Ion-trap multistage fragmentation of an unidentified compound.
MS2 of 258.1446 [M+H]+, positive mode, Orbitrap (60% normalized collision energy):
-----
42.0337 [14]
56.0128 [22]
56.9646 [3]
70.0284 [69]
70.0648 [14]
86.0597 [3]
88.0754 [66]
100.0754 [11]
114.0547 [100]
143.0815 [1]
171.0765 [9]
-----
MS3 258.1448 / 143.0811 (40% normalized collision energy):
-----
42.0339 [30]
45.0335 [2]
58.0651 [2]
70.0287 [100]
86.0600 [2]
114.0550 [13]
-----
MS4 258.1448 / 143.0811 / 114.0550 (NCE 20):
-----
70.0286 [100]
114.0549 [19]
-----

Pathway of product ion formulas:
C11H20N3O4+, minus C5H9NO2 gives C6H11N2O2+, minus CH3N gives C5H8NO2+
- Best-fit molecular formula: C11H19N3O4
- Identified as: N-[2-(morpholin-4-yl)-2-oxoethyl]morpholine-4-carboxamide
- Structure, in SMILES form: O=C(CNC(=O)N1CCOCC1)N1CCOCC1
